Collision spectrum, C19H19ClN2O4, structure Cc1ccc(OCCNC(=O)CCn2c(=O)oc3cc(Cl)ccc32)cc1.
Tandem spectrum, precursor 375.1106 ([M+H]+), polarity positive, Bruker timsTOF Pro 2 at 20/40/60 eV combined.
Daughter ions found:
strong (> 30 %): m/z 98.0600 [C5H8NO+]
medium (5–30 %): m/z 182.0005 [C8H5ClNO2+], 224.0111 [C10H7ClNO3+], 267.0535 [C12H12ClN2O3+], 110.9994
